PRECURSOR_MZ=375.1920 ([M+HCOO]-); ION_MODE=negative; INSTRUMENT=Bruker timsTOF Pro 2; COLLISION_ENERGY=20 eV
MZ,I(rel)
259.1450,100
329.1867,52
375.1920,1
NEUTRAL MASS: 330.1943
FORMULA: C19H26N2O3
SMILES: Cc1cc(C)cc(C(=O)N2CCCC(C(=O)NC3CC(O)C3)C2)c1
